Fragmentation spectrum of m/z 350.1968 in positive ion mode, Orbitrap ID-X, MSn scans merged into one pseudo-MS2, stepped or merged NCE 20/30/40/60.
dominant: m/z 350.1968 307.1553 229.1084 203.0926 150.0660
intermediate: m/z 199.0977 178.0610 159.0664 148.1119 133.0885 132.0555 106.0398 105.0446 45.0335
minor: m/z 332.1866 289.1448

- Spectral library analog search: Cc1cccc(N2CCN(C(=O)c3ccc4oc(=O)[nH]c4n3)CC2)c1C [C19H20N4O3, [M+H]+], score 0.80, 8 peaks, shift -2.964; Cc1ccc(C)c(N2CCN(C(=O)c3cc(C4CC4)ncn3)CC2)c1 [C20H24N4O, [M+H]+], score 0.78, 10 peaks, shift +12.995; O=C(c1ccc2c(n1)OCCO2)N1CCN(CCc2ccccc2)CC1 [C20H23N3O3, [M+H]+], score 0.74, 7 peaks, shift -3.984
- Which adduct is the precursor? [M+H]+
- Predicted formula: C20H23N5O
- Count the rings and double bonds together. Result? 12
- Which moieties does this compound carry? amide, aniline nitrogen, benzene ring, piperazine, pyrazole, pyrimidine
- Proposed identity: 1-(2,5-DIMETHYLPHENYL)-4-{7-METHYLPYRAZOLO[1,5-A]PYRIMIDINE-5-CARBONYL}PIPERAZINE
- Structure, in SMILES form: Cc1ccc(C)c(N2CCN(C(=O)c3cc(C)n4nccc4n3)CC2)c1
